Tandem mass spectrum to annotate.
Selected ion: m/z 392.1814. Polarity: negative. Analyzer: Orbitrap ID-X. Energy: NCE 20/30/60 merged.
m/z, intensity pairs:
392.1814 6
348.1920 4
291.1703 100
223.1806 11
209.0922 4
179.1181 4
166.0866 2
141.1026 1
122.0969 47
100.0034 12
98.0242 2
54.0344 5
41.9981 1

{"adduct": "[M-H]-", "neutral_mass": "393.1900", "fragments": "348.1920 C18H26N3O4-; 291.1703 C16H23N2O3-; 223.1806 C13H23N2O-; 209.0922 C10H13N2O3-; 179.1181 C10H15N2O-; 122.0969 C8H12N-; 100.0034 C3H2NO3-; 54.0344 C3H4N-", "formula": "C19H27N3O6", "smiles": "O=C(O)CNC(=O)C1C(=O)N(C2CCCCC2)C(=O)N(C2CCCCC2)C1=O", "name": "Daprodustat"}
